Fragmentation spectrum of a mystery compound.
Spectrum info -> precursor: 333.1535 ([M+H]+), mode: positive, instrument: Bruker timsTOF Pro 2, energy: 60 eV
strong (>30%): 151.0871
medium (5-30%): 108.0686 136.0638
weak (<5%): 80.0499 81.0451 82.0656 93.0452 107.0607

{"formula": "C14H19F3N4O2", "smiles": "CC(C)c1cc(C(=O)N2CC(C(N)=O)C(C(F)(F)F)C2)nn1C", "name": "(3S,4S)-1-[1-methyl-5-(propan-2-yl)-1H-pyrazole-3-carbonyl]-4-(trifluoromethyl)pyrrolidine-3-carboxamide"}
